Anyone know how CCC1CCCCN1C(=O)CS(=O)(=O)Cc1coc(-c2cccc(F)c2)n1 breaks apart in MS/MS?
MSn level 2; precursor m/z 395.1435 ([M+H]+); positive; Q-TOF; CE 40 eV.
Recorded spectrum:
(101.0395 6.3)
(121.0456 100.0)
(148.0564 60.2)
(176.0513 39.9)
(282.0238 3.6)
